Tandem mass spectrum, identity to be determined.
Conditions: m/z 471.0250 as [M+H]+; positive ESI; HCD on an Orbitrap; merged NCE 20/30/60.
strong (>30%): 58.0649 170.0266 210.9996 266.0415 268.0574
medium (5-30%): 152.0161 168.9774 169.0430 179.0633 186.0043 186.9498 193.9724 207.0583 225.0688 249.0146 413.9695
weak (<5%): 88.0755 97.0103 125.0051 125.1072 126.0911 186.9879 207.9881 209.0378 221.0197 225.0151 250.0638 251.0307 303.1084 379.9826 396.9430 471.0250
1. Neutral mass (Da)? 470.0194
2. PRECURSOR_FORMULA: C16H20BrN6O2S2+
3. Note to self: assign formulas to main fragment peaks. 413.9695 C13H13BrN5O2S2+, 268.0574 C11H14N3OS2+, 266.0415 C11H12N3OS2+, 210.9996 C8H7N2OS2+, 186.9498 C5H4BrN2O+, 169.0430 C7H9N2OS+, 152.0161 C7H6NOS+, 58.0649 C3H8N+
4. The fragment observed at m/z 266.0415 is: C11H12N3OS2+
5. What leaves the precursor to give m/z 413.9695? C3H7N
6. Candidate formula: C16H19BrN6O2S2
7. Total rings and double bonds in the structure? 10
8. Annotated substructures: amide, tertiary amine, aniline nitrogen, thiophene, pyrazole, aryl bromide
9. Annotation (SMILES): CCN1CCc2c(sc(NC(=S)NC(=O)c3c(Br)cnn3C)c2C(N)=O)C1
